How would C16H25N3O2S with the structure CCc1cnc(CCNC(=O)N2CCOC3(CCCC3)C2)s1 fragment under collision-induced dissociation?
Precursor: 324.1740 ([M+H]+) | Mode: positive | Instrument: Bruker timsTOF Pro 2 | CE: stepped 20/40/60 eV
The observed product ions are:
ProductMz I
183.059 100
140.053 38
142.123 27
324.175 7
125.030 6
87.027 4
81.070 4
127.045 4
112.022 2
